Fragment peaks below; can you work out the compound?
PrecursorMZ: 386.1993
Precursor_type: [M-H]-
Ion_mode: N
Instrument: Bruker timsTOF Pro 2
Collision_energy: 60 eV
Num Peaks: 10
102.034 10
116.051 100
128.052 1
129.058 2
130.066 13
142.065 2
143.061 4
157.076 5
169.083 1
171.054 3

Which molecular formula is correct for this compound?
C23H25N5O
Groups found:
aniline nitrogen, urea, benzene ring, pyrazole
What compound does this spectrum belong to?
N-(5-methyl-1-phenyl-1H-pyrazol-4-yl)-1H,2H,3H,4H,5H,11H,11aH-[1,4]diazepino[1,2-a]indole-2-carboxamide
Predicted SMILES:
Cc1c(NC(=O)N2CCCN3c4ccccc4CC3C2)cnn1-c1ccccc1
